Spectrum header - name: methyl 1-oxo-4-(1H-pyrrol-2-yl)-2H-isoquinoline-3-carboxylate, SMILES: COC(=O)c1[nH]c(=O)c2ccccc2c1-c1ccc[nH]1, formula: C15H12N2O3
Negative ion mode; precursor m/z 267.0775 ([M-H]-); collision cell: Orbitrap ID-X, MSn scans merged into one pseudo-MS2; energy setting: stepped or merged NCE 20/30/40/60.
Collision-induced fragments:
Major, 30-100%: 207.0556	235.0503. Moderate, 5-30%: 206.0479	234.0426. Minor, 0-5%: 65.9984	102.0224	189.0455	193.0402	223.0506.
